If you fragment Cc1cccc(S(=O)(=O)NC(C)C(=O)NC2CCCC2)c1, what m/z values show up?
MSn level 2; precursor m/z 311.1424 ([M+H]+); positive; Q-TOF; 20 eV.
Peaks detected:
Major, > 30 %: 198.059 [C9H12NO2S+]
Moderate, 5–30 %: 86.096 [C5H12N+]	139.022 [C7H7OS+]	155.017 [C7H7O2S+]	200.056	243.080 [C10H15N2O3S+]	311.143 [C15H23N2O3S+]
Minor, ≤ 5 %: 91.055 [C7H7+]
CCS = 176.6
